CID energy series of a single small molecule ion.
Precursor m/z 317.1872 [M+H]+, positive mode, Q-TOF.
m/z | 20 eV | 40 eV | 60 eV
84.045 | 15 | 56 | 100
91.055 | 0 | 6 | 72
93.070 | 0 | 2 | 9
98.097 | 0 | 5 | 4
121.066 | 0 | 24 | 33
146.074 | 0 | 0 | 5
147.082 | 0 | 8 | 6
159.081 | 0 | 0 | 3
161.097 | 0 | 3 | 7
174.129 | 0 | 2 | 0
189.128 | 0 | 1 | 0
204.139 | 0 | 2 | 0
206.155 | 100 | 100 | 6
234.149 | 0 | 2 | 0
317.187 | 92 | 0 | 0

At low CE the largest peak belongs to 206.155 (C13H20NO+); by high CE, 84.045 (C4H6NO+) is largest.
{"fragments": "206.155 C13H20NO+; 121.066 C8H9O+; 91.055 C7H7+; 84.045 C4H6NO+", "formula": "C18H24N2O3", "smiles": "COc1ccccc1CC1CCN(C(=O)C2CCC(=O)N2)CC1"}
